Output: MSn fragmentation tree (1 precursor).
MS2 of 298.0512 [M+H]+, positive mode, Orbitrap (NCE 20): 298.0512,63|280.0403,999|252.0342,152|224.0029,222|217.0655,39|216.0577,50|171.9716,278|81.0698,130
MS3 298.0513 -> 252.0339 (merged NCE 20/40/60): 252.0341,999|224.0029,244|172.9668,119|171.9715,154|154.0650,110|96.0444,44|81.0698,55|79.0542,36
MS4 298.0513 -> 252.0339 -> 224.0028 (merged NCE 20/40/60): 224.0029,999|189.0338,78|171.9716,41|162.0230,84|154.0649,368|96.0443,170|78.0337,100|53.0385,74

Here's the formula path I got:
C13H14Cl2N3O+ -(H2N2O)-> C13H12Cl2N+ -(C2H4)-> C11H8Cl2N+
Question: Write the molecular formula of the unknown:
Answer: C13H13Cl2N3O
Question: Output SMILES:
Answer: OC1(Cc2cn(-c3ccc(Cl)c(Cl)c3)nn2)CCC1
